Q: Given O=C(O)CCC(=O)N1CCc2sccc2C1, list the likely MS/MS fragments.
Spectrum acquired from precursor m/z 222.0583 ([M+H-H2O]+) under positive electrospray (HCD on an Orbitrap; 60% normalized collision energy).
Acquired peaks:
# mz;rel_int;assignment
41.0384;0.09;C3H5+
44.9791;0.49;
55.0175;0.18;C3H3O+
56.0128;0.09;C2H2NO+
56.0492;0.19;C3H6N+
79.0208;0.16;
79.0538;0.94;
84.0439;0.36;C4H6NO+
95.0487;0.12;C6H7O+
97.0105;0.08;C5H5S+
111.0261;0.09;C6H7S+
123.0258;1.00;C7H7S+
166.0323;0.10;C8H8NOS+
